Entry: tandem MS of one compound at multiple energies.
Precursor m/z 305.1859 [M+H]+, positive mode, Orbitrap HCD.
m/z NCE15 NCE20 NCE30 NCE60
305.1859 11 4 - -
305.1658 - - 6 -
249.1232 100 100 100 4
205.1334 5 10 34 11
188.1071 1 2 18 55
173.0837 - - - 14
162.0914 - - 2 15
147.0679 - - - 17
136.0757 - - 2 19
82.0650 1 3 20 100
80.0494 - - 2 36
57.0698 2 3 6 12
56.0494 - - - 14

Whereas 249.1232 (C13H17N2O3+) is the most intense fragment under gentle conditions, 82.0650 (C5H8N+) prevails under harsh ones.
FRAGMENTS	249.1232 C13H17N2O3+, 205.1334 C12H17N2O+, 188.1071 C12H14NO+, 173.0837 C11H11NO+, 162.0914 C10H12NO+, 147.0679 C9H9NO+, 136.0757 C8H10NO+, 82.0650 C5H8N+
FORMULA	C17H24N2O3
SMILES	COc1cccc(N2CC3CC2CN3C(=O)OC(C)(C)C)c1
